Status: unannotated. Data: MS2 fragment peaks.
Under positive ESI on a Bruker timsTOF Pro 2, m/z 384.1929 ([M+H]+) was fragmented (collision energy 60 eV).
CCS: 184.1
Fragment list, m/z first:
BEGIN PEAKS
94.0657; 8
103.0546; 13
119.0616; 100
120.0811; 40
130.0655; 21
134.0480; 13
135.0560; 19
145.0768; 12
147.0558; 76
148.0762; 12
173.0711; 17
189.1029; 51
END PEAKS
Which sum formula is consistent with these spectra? C21H25N3O4. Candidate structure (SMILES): CCCn1c(=O)n(CC(O)COc2ccc(NC(C)=O)cc2)c2ccccc21. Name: N-{4-[2-hydroxy-3-(2-oxo-3-propyl-2,3-dihydro-1H-1,3-benzodiazol-1-yl)propoxy]phenyl}acetamide.
